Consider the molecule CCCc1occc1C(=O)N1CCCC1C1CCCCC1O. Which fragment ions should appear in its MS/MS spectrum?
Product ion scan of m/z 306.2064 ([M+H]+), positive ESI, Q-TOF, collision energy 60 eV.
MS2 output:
**major, over 30%** 137.061 [C8H9O2+] / 109.030 [C6H5O2+] / 91.056 [C7H7+] / 79.056 [C6H7+] / 81.071 [C6H9+] / 108.022 [C6H4O2+] / 81.035 [C5H5O+]
**moderate, 5 to 30%** 80.027 [C5H4O+] / 77.040 [C6H5+] / 109.066 [C7H9O+] / 119.050 [C8H7O+] / 95.050 [C6H7O+]
CCS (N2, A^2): 173.4
